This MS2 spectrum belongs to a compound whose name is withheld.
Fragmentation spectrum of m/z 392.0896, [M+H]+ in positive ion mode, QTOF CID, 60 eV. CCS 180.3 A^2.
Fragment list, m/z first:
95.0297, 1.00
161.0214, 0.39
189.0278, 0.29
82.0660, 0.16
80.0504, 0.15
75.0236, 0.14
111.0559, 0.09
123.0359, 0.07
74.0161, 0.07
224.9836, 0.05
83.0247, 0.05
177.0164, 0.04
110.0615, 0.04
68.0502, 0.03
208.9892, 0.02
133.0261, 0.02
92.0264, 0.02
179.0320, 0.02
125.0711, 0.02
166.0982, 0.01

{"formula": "C15H16F3N3O4S", "smiles": "Cc1noc(C2CCCN(S(=O)(=O)c3ccc(OC(F)(F)F)cc3)C2)n1"}
